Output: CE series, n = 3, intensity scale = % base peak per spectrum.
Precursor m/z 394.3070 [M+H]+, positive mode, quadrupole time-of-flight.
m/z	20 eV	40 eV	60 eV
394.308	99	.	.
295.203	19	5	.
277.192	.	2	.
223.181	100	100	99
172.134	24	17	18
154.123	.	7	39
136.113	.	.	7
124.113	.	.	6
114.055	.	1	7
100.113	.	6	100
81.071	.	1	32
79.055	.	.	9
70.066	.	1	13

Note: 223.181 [C13H23N2O+] is the top peak at low CE, replaced by 100.113 [C6H14N+] once the energy is high.
Determine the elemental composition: C22H39N3O3
Which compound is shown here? 2-(4-hydroxyoxan-3-yl)-N-[4-(4-methylpiperidin-1-yl)cyclohexyl]pyrrolidine-1-carboxamide
Structure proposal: C1CC(NC(=O)N2CCCC2C2COCCC2O)CCC1N1CCC(C)CC1
